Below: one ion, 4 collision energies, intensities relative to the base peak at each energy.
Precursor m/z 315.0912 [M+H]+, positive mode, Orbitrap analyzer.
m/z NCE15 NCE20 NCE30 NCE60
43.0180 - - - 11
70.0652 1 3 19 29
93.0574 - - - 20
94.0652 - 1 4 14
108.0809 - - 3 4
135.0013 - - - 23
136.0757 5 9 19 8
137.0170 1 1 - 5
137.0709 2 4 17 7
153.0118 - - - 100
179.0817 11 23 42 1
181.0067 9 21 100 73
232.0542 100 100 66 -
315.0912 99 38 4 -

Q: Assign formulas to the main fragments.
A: 232.0542 C11H10N3OS+; 179.0817 C9H11N2O2+; 137.0709 C7H9N2O+; 136.0757 C8H10NO+; 135.0013 C6H3N2S+; 94.0652 C6H8N+; 93.0574 C6H7N+; 70.0652 C4H8N+
Q: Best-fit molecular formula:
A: C15H14N4O2S
Q: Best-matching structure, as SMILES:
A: Cc1cc(C2CCCN2C(=O)c2nc3cccnc3s2)no1
